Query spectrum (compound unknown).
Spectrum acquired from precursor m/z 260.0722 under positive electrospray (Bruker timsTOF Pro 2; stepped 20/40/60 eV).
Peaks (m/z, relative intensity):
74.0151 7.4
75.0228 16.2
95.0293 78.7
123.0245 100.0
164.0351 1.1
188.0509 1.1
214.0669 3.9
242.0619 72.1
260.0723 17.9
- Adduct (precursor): [M+H]+
- Suggest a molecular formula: C14H10FNO3
- Enter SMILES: O=C(O)c1cccc(NC(=O)c2ccc(F)cc2)c1
- Name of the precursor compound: 3-(4-fluorobenzamido)benzoic acid
